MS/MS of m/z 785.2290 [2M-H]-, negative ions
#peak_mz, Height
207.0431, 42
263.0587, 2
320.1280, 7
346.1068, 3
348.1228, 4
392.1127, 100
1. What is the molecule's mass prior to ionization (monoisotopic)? 393.1188
2. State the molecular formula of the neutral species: C20H18F3NO4
3. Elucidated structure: c1cc(-c2cc(F)c(F)c(F)c2)ccc1C(=O)N(CC(=O)O)C1CCOCC1
4. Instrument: Bruker timsTOF Pro 2
5. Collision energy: stepped 20/40/60 eV
6. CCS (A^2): 271.3
